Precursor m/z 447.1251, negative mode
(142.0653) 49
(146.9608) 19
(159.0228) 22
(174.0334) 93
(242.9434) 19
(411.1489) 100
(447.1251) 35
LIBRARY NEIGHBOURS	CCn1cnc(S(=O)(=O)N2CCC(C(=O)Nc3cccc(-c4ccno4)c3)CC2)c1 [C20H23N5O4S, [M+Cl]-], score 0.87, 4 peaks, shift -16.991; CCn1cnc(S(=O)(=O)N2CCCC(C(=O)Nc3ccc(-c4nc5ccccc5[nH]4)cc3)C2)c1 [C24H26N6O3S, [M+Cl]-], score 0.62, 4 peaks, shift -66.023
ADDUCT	[M+Cl]-
FORMULA	C21H24N4O3S
FRAGMENTS	411.1489 C21H23N4O3S-; 159.0228 C5H7N2O2S-
SMILES	CCn1cnc(S(=O)(=O)N2CCC(C(=O)Nc3cccc4ccccc34)CC2)c1
NAME	1-[(1-ETHYL-1H-IMIDAZOL-4-YL)SULFONYL]-N-(NAPHTHALEN-1-YL)PIPERIDINE-4-CARBOXAMIDE
INSTRUMENT	Orbitrap ID-X
COLLISION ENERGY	NCE 15/20/60 merged
